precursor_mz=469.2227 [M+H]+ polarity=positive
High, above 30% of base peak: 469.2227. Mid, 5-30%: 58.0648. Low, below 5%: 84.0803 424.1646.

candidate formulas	C23H28F4N4O2 (+1.2 ppm), C28H28N4O3 (-1.5 ppm), C14H33N10O4PS (+2.1 ppm), C25H37FO3S2 (-3.0 ppm), C21H28N10OS (-3.0 ppm); 98 CHNOPSFCl formulas within 5 ppm
formula	C28H28N4O3
fragments	424.1646 C26H22N3O3+, 58.0648 C3H8N+
diagnostic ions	58.0648 = dimethyliminium
name	Ruboxistaurin
smiles	CN(C)CC1CCn2cc(c3ccccc32)C2=C(C(=O)NC2=O)c2cn(c3ccccc23)CCO1
instrument	Orbitrap ID-X
collision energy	NCE 20%
